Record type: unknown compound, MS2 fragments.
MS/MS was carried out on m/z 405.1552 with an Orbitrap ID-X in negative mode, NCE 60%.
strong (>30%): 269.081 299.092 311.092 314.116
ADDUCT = [M+HCOO]-
FORMULA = C20H24O6
SMILES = COc1cc(C2Oc3c(OC)cc(CCCO)cc3C2CO)ccc1O
NAME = Dihydrodehydrodiconiferyl alcohol
REPORTED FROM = Santalum album, Eucommia ulmoides and others
